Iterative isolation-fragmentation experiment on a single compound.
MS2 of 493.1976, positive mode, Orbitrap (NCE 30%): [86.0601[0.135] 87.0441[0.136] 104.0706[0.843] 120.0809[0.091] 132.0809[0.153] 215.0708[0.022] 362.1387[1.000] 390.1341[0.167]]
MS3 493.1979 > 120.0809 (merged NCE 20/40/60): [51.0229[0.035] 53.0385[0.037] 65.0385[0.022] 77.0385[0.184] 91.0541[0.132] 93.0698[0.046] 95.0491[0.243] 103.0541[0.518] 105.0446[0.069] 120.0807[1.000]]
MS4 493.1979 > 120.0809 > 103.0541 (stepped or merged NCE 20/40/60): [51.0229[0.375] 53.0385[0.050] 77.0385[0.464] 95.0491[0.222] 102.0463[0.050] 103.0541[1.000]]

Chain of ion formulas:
C27H29N2O7+ -(C19H19NO7)-> C8H10N+ -(H3N)-> C8H7+
1. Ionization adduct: [M+H]+
2. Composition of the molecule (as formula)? C27H28N2O7
3. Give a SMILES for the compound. C(CNC(=O)C(Cc1ccccc1)NC(=O)COc1ccc2c3c(c(=O)oc2c1)CCC3)CC(=O)O
